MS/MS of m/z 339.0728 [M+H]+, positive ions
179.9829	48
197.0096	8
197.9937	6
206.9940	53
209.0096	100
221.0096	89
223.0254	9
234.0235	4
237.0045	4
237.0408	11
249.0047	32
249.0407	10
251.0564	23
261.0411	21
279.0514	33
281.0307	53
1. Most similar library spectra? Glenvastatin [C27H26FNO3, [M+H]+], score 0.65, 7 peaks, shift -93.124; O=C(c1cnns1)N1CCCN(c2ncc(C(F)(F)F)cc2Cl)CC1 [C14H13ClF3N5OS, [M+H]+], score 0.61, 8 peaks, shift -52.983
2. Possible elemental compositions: C13H14ClF3N2O3 (+3.0 ppm), C8H17ClF2N4O4S (+8.3 ppm), C20H10N4S (+8.6 ppm); 110 CHNOPSFCl formulas within 10 ppm
3. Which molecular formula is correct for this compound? C13H14ClF3N2O3
4. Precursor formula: C13H15ClF3N2O3+
5. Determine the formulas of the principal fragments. 281.0307 C10H9ClF3N2O2+, 279.0514 C11H11ClF3N2O+, 251.0564 C10H11ClF3N2+, 249.0047 C9H5ClF3N2O+, 221.0096 C8H5ClF3N2+, 209.0096 C7H5ClF3N2+, 206.9940 C7H3ClF3N2+, 179.9829 C6H2ClF3N+
6. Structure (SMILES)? COC(=O)C1CN(c2ncc(C(F)(F)F)cc2Cl)CC(C)O1
7. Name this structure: methyl (6R)-4-[3-chloro-5-(trifluoromethyl)pyridin-2-yl]-6-methylmorpholine-2-carboxylate
8. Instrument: Bruker timsTOF Pro 2
9. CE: 40 eV
10. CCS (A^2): 166.9
